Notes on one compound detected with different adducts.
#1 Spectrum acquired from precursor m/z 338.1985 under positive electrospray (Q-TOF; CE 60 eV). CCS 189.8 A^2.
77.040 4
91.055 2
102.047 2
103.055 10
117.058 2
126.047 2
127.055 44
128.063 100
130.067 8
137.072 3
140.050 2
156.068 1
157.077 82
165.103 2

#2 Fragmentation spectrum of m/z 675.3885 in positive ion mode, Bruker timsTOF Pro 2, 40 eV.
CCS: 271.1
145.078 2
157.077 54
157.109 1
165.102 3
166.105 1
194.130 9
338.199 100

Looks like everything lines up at 337.1912 from 338.1985 as [M+H]+, 337.1906 from 675.3885 as [2M+H]+ neutral.
1. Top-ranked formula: C19H23N5O
2. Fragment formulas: from the [M+H]+ precursor, 157.077 C10H9N2+; 77.040 C6H5+
3. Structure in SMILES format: C(C)(C)c1nn(CC)cc1C(=O)NCc1ccc(-c2ccn[nH]2)cc1
